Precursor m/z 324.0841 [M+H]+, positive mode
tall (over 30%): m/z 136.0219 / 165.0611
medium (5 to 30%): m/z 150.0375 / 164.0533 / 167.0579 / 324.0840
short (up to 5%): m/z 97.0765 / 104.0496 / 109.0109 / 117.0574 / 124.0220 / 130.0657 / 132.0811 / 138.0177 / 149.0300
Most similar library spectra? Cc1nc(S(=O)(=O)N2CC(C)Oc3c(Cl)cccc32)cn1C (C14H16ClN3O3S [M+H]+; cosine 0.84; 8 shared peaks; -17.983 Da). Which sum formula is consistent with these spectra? C14H17N3O2S2. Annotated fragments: 165.0611 C9H11NS+, 164.0533 C9H10NS+, 150.0375 C8H8NS+, 136.0219 C7H6NS+, 132.0811 C9H10N+. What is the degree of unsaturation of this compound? 8. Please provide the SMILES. c1cccc2c1SC(C)CN2S(=O)(=O)c1cn(C)c(C)n1. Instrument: Bruker timsTOF Pro 2. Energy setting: stepped 20/40/60 eV. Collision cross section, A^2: 167.2.
